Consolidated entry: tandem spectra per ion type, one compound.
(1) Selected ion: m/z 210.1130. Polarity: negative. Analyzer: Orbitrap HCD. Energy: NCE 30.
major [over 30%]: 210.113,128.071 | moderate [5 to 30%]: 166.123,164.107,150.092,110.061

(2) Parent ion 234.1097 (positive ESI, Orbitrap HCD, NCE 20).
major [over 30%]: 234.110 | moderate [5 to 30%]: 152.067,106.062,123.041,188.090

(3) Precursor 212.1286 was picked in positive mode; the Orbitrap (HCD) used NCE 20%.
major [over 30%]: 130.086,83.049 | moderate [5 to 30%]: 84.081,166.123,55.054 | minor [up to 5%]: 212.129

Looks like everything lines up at 211.1203 from 210.1130 as [M-H]-; 211.1205 from 234.1097 as [M+Na]+; 211.1213 from 212.1286 as [M+H]+ neutral.
{"formula": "C11H17NO3", "fragments": "from the [M+H]+ precursor, 166.123 C10H16NO+, 130.086 C6H12NO2+, 84.081 C5H10N+, 83.049 C5H7O+, 55.054 C4H7+", "smiles": "CC1CC1C(=O)N1CCCCC1C(=O)O", "name": "1-(2-methylcyclopropanecarbonyl)piperidine-2-carboxylic acid"}
